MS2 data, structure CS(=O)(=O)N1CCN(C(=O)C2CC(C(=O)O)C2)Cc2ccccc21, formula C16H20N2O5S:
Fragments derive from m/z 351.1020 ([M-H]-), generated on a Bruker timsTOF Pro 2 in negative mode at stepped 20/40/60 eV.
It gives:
96.0456 -> I=13 "C5H6NO-" / 97.0658 -> I=9 "C6H9O-" / 116.0512 -> I=5 "C8H6N-" / 124.0770 -> I=28 "C7H10NO-" / 168.0669 -> I=100 "C8H10NO3-" / 225.0707 -> I=13 "C10H13N2O2S-" / 273.1248 -> I=6 "C15H17N2O3-" / 351.1027 -> I=99 "C16H19N2O5S-"
